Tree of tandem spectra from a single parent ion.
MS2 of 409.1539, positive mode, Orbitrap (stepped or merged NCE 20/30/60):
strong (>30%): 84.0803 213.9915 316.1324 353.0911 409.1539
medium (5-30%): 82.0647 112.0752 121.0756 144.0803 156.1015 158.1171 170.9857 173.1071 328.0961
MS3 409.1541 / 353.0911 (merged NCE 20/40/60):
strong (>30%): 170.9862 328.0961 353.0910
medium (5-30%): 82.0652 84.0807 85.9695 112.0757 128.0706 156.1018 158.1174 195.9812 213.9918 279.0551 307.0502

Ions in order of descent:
C18H25N4O5S+, minus C4H8 gives C14H17N4O5S+
Identify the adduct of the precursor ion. [M+H]+
What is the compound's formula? C18H24N4O5S
Putative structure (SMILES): CCCCn1c(=O)[nH]c2c(C(=O)N3CCC(C(=O)OCC)CC3)snc2c1=O
